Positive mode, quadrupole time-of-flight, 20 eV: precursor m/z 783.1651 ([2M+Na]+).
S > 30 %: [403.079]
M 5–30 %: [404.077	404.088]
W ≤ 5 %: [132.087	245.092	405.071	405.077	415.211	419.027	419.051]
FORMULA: C17H20N2O4S2
PRECURSOR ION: C34H40N4NaO8S4+
GROUPS: sulfonamide; benzene ring
SMILES: CNS(=O)(=O)c1cccc(S(=O)(=O)NC2CCc3cc(C)ccc32)c1
NAME: N1-methyl-N3-(5-methyl-2,3-dihydro-1H-inden-1-yl)benzene-1,3-disulfonamide
